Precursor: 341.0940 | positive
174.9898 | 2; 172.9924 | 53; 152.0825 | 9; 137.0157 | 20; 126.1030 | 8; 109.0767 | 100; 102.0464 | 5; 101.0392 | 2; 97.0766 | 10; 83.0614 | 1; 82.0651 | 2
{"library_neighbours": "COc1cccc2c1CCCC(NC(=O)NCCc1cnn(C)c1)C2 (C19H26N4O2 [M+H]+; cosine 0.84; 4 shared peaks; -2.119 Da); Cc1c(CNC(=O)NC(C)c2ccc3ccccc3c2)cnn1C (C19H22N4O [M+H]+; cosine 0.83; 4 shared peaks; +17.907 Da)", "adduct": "[M+H]+", "neutral_mass": "340.0858", "formula": "C15H18Cl2N4O", "precursor_ion": "C15H19Cl2N4O+", "smiles": "c1(C(C)NC(=O)NCCc2ccnn2C)ccc(Cl)c(Cl)c1", "instrument": "Bruker timsTOF Pro 2", "collision_energy": "40 eV", "ccs": "166.9"}
